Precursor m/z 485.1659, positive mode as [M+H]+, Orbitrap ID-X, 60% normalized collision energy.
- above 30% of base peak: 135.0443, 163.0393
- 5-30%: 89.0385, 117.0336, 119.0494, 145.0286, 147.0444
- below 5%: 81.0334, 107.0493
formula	C22H28O12
smiles	CC(COC1OC(COC(=O)C=Cc2ccc(O)c(O)c2)C(O)C(O)C1O)C1(O)COC(=O)C1
